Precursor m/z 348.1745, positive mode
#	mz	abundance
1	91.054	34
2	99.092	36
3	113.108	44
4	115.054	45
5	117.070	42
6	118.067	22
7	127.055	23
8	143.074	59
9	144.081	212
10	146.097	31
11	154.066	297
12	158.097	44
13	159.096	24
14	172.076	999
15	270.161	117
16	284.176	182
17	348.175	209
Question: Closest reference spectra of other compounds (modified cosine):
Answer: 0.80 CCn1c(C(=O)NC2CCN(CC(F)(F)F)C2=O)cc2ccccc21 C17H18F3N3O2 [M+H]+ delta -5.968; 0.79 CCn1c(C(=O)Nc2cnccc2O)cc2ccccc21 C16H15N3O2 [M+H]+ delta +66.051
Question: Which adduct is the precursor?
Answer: [M+H]+
Question: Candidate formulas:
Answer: C18H25N3O2S (+1.4 ppm), C16H30NO3PS (-3.4 ppm), C10H21F4N7O2 (-5.9 ppm), C18H22FN3O3 (+7.8 ppm), C13H23F2N7S (-9.1 ppm); 51 CHNOPSFCl formulas within 10 ppm
Question: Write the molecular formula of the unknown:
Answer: C18H25N3O2S
Question: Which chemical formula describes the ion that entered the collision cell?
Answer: C18H26N3O2S+
Question: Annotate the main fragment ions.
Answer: 284.176 C17H22N3O+, 270.161 C16H20N3O+, 172.076 C11H10NO+, 154.066 C11H8N+, 144.081 C10H10N+, 143.074 C10H9N+, 115.054 C9H7+, 113.108 C6H13N2+
Question: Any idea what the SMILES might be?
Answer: CCn1c(C(=O)N2CCN(CCS(C)=O)CC2)cc2ccccc21
Question: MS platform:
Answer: Bruker timsTOF Pro 2
Question: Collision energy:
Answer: 20/40/60 eV combined
Question: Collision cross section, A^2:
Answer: 189.9
